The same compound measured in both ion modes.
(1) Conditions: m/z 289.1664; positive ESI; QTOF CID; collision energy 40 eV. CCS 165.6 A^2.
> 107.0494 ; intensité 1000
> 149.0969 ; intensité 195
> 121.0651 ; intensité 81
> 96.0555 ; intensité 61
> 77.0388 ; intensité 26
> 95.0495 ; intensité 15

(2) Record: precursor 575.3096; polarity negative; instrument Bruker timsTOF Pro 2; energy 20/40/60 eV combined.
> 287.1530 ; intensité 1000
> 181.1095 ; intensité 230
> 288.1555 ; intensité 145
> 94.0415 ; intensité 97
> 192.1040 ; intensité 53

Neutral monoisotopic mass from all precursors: 288.1591 from 289.1664 as [M+H]+, 288.1584 from 575.3096 as [2M-H]-.
Best-fit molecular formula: C15H20N4O2
Fragment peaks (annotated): from the [M+H]+ precursor, 149.0969 C10H13O+; 107.0494 C7H7O+; 96.0555 C4H6N3+
Putative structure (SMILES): CC(NC(=O)C(C)(C)Cc1ccc(O)cc1)c1nc[nH]n1
